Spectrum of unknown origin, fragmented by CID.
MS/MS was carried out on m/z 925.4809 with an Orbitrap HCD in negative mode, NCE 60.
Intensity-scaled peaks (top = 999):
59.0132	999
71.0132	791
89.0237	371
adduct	[M-H]-
neutral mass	926.4875
fragments	71.0132 C3H3O2-, 59.0132 C2H3O2-
formula	C47H74O18
rdbe	11
class	Organic oxygen compounds > Organooxygen compounds
smiles	C(=O)(OC1OC(CO)C(O)C(O)C1O)C1OC(OC2CCC3(C)C(CCC4(C)C3CC=C3C5CC(C)(C)CCC5(C(=O)O)CCC34C)C2(C)C)C(O)C(O)C1OC1OC(CO)C(O)C1O
name	Chikusetsusaponin-Ib
